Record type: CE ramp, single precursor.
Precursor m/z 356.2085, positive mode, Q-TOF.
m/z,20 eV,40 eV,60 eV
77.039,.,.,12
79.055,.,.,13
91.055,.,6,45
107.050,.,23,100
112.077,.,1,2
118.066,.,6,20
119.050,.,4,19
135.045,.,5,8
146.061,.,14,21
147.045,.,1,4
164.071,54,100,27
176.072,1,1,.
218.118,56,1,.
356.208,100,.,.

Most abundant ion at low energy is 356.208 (C19H26N5O2+); at high energy it is 107.050 (C7H7O+).
1. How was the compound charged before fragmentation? [M+H]+
2. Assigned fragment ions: 218.118 C13H16NO2+; 164.071 C9H10NO2+; 146.061 C9H8NO+; 119.050 C8H7O+; 118.066 C8H8N+; 107.050 C7H7O+; 91.055 C7H7+; 79.055 C6H7+
3. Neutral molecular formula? C19H25N5O2
4. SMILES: O=C(COc1ccccc1CNC1CCc2ncnn2C1)NCC1CC1
